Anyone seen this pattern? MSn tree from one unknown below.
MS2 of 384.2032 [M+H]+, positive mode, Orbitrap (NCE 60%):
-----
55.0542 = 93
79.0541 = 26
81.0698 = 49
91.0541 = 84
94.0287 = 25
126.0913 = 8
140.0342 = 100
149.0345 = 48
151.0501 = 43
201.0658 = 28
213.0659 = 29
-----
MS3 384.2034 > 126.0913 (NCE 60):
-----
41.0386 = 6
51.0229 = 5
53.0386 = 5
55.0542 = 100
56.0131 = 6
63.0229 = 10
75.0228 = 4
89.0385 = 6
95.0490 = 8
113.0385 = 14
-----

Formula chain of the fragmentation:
C20H26N5O3+ -(C13H14N4O2)-> C7H12NO+
1. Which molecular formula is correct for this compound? C20H25N5O3
2. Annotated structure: CC1CCCN(C(=O)C(Cc2cn(-c3cncc(C(=O)O)c3)nn2)C2CC2)C1
